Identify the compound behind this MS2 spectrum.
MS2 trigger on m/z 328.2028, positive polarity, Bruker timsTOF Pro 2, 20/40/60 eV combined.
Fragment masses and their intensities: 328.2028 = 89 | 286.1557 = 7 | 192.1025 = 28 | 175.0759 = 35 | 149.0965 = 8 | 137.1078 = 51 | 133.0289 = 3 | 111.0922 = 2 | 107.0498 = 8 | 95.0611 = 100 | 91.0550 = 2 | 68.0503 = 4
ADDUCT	[M+H]+
PRECURSOR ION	C19H26N3O2+
FRAGMENTS	175.0759 C11H11O2+, 137.1078 C8H13N2+, 95.0611 C5H7N2+
FORMULA	C19H25N3O2
SMILES	CC(NC(=O)c1ccc2c(c1)C(C)(C)CO2)c1cnn(C(C)C)c1
